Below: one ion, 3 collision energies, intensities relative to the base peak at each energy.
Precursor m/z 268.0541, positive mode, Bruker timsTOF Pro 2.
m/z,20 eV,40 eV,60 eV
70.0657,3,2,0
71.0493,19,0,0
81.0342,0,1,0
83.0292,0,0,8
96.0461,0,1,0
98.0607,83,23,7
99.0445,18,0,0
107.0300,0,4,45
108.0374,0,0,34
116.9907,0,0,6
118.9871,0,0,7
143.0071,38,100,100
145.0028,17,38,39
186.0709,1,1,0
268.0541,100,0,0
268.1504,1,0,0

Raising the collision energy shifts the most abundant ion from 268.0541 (C13H12ClFNO2+) to 143.0071 (C7H5ClF+).
Which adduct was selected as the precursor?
[M+H-H2O]+
Propose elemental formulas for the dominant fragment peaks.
143.0071 C7H5ClF+, 108.0374 C7H5F+, 107.0300 C7H4F+, 99.0445 C5H7O2+, 98.0607 C5H8NO+, 71.0493 C4H7O+
Identify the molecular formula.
C13H13ClFNO3
Structure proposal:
O=C(Cc1ccc(F)cc1Cl)NC1CC(C(=O)O)C1
